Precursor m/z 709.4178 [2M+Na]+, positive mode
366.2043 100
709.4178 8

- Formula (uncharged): C21H29NO3
- Write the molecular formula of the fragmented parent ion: C42H58N2NaO6+
- Instrument: Bruker timsTOF Pro 2
- CE: 20 eV
- Collision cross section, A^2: 256.7
